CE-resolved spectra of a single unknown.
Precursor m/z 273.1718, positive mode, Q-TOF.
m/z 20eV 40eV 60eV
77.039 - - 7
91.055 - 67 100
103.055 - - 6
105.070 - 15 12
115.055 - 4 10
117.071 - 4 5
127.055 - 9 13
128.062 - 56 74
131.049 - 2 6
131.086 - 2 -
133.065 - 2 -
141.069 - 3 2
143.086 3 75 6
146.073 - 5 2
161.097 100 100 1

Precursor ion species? [M+H]+. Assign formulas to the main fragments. 161.097 C11H13O+; 143.086 C11H11+; 128.062 C10H8+; 127.055 C10H7+. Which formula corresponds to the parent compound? C15H20N4O. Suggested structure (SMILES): CC(NC(=O)c1ccccc1C(C)(C)C)c1nc[nH]n1. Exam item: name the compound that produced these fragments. 2-tert-butyl-N-[1-(1H-1,2,4-triazol-3-yl)ethyl]benzamide.
